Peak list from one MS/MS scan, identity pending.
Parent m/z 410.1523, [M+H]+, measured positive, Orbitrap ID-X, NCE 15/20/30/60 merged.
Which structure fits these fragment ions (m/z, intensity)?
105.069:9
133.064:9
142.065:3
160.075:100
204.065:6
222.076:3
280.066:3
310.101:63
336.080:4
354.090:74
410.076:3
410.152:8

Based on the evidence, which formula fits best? C22H23N3O3S. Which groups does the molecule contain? amide; carbamate; benzene ring; thiazole. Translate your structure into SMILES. c12ccccc1nc(NC(=O)c1cccc3c1CN(C(=O)OC(C)(C)C)CC3)s2.
